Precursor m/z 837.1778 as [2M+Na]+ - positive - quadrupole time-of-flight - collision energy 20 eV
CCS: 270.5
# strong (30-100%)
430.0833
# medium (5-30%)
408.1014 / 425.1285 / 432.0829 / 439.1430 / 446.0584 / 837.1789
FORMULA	C21H17N3O4S
FRAGMENTS	430.0833 C21H17N3NaO4S+
